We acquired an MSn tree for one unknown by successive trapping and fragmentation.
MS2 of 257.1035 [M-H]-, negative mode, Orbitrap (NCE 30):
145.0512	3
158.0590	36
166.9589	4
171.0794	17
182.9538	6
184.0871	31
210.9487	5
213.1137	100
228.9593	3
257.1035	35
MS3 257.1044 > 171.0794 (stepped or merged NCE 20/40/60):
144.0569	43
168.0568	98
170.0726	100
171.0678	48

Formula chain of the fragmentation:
C13H13N4O2- -(C3H4NO2)-> C10H9N3-
{"formula": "C13H14N4O2", "smiles": "O=C(O)C1CCN(c2ccc3nccnc3n2)CC1"}
